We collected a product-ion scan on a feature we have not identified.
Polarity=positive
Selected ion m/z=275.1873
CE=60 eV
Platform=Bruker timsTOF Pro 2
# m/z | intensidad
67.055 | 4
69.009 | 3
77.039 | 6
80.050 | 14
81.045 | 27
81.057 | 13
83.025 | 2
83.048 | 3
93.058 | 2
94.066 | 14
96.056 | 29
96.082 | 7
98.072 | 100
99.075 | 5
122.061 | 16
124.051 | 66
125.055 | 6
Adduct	[M+H]+
Formula	C15H22N4O
Smiles	C(=O)(Nc1cc(C)n(C(C)CC)n1)c1[nH]c(C)cc1C
